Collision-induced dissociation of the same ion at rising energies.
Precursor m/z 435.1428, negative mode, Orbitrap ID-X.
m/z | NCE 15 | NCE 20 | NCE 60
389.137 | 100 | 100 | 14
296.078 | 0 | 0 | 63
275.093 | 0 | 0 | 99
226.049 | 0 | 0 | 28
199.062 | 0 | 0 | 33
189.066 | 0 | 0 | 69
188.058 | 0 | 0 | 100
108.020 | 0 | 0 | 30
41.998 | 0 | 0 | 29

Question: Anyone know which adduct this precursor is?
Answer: [M+HCOO]-
Question: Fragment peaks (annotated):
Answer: 389.137 C20H17N6O3-, 296.078 C14H10N5O3-, 189.066 C10H9N2O2-, 108.020 C4H2N3O-, 41.998 CNO-
Question: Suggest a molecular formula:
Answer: C20H18N6O3
Question: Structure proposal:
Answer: [nH]1c(=O)n(CC)c(=O)c2ccc(C(=O)Nc3cnn(Cc4cccnc4)c3)cc12
